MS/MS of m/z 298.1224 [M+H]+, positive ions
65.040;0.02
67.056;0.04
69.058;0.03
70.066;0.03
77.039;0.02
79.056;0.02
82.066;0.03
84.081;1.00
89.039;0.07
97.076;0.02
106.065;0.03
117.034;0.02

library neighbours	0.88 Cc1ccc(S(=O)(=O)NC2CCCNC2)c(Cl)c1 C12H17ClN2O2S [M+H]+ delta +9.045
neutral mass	297.1147
formula	C13H19N3O3S
smiles	Cc1ccc(S(=O)(=O)NC2CCCNC2)cc1C(N)=O
instrument	Bruker timsTOF Pro 2
collision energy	60 eV
ccs	164.4
